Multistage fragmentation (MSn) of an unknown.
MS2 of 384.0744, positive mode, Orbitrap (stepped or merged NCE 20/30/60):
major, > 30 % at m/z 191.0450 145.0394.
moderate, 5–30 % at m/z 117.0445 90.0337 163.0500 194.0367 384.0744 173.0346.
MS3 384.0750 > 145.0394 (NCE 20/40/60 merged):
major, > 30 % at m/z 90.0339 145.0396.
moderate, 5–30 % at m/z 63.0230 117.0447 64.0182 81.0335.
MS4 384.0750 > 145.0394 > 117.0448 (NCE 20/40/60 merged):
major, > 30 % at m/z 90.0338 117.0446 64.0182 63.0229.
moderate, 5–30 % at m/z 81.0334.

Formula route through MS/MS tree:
C19H15ClN3O4+ -(C11H10ClNO3)-> C8H5N2O+ -(CO)-> C7H5N2+
1. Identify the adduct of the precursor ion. [M+H]+
2. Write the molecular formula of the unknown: C19H14ClN3O4
3. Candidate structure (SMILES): O=C(OC1CCN(c2ccccc2Cl)C1=O)c1n[nH]c(=O)c2ccccc12
